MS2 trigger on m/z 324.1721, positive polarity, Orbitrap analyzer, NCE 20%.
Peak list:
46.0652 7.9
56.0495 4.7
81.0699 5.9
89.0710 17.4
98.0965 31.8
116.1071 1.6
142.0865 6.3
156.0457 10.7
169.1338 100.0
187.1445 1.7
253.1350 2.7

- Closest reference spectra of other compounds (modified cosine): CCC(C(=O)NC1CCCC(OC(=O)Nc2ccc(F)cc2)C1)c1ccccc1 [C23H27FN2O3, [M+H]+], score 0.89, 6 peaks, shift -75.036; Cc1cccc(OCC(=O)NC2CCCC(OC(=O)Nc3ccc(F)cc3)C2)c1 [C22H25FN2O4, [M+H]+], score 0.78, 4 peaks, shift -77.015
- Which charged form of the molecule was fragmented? [M+H]+
- neutral_monoisotopic_mass: 323.1645
- What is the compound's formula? C16H22FN3O3
- Looking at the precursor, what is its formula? C16H23FN3O3+
- Annotate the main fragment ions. 169.1338 C9H17N2O+; 98.0965 C6H12N+; 89.0710 C3H9N2O+
- Translate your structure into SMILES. CCNC(=O)NC1CCCC(OC(=O)Nc2ccc(F)cc2)C1
